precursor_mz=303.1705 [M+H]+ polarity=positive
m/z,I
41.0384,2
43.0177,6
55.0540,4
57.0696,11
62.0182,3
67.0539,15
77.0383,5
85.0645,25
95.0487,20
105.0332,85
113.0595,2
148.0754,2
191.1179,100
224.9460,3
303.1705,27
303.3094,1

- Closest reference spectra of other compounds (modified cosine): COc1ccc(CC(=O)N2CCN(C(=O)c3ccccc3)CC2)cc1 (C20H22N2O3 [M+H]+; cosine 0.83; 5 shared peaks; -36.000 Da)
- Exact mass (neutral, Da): 302.1630
- What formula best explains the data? C17H22N2O3
- Class-specific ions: 105.0332 = benzoyl; 77.0383 = phenyl; 57.0696 = butyl cation
- RDB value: 8
- Assigned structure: O=C(c1ccccc1)N1CCN(C(=O)C2CCOCC2)CC1
- Which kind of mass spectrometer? Orbitrap ID-X
- Collision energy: stepped or merged NCE 20/30/60
